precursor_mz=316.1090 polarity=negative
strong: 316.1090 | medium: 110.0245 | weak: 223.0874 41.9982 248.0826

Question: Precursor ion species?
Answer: [M-H]-
Question: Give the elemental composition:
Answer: C19H15N3O2
Question: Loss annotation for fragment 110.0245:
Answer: C14H10N2
Question: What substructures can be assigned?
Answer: amide; benzene ring; furan; imidazole
Question: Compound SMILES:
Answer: O=C(NC(c1ccccc1)c1nc2ccccc2[nH]1)c1ccco1
Question: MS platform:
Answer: Orbitrap ID-X
Question: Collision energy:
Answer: NCE 20
